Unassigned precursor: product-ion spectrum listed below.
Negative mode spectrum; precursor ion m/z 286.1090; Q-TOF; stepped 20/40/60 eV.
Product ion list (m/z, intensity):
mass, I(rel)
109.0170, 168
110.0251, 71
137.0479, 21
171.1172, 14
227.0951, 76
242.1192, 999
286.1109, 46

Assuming [M-H]-, what neutral mass results? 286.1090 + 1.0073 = 287.1163 Da.
The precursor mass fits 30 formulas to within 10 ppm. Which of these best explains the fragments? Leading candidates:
C9H17N7O2S -0.6 ppm, 99%
C16H17NO4 +1.8 ppm, 100%
C13H18FNO5 -2.2 ppm, 100%
C11H18ClN5O2 +4.8 ppm, 99%
Equal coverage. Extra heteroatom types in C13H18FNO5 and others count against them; C16H17NO4 stands (+1.8 ppm, RDBE 9).
Interpreting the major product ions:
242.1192 C15H16NO2-, loss of carbon dioxide (CO2)
227.0951 C14H13NO2-, loss of C2H3O2
110.0251 C5H4NO2-, loss of C11H12O2
109.0170 C5H3NO2-, loss of C11H13O2
Everything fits Cc1cccc(C(C)(C)NC(=O)c2cc(C(=O)O)co2)c1, a C16H17NO4 molecule.
